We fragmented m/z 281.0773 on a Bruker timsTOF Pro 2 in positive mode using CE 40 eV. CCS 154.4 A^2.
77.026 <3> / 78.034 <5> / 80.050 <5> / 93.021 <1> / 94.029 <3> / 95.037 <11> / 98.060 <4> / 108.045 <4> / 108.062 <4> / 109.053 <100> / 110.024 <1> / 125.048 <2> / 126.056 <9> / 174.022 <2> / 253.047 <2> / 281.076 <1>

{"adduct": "[M+H]+", "neutral_mass": "280.0693", "formula": "C10H14F2N2O3S", "fragments": "109.053 C6H7NO+; 108.062 C4H8F2N+; 108.045 C6H6NO+; 95.037 C5H5NO+; 80.050 C5H6N+; 78.034 C5H4N+", "smiles": "CCN(CC(F)F)S(=O)(=O)c1ccc(OC)nc1"}
